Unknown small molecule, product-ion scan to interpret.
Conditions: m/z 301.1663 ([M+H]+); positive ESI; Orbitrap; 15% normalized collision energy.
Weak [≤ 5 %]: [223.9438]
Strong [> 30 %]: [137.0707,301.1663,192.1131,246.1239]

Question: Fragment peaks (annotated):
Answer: 192.1131 C10H14N3O+, 137.0707 C7H9N2O+
Question: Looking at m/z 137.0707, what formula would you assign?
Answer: C7H9N2O+
Question: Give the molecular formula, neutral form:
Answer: C16H20N4O2
Question: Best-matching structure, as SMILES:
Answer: Cc1cc(OC2CN(C(=O)c3c(C)nn(C)c3C)C2)ccn1
